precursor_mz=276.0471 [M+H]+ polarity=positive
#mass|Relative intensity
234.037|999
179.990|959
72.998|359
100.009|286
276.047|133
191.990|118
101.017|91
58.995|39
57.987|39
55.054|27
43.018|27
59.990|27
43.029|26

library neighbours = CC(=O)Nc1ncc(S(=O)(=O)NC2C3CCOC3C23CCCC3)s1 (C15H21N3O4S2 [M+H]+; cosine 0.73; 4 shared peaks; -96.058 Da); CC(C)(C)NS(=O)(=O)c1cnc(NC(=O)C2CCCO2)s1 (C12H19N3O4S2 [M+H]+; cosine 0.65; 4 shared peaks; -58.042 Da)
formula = C9H13N3O3S2
fragments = 234.037 C7H12N3O2S2+, 191.990 C4H6N3O2S2+, 179.990 C3H6N3O2S2+, 101.017 C3H5N2S+, 100.009 C3H4N2S+, 72.998 C2H3NS+
neutral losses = C2H2O (ketene) to 234.037
groups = amide; sulfonamide; thiazole
smiles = CC(=O)Nc1ncc(S(=O)(=O)NCC2CC2)s1
instrument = Orbitrap ID-X, MSn scans merged into one pseudo-MS2
collision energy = merged NCE 20/30/40/60
